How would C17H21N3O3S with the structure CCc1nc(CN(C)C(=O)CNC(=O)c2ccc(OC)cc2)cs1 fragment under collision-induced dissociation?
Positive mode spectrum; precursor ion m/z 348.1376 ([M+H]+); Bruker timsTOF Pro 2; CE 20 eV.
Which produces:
```text
{126.038, 22} C6H8NS+
{135.045, 20} C8H7O2+
{157.080, 100} C7H13N2S+
{192.066, 16} C10H10NO3+
{348.138, 3} C17H22N3O3S+
```
Collision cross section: 179.4
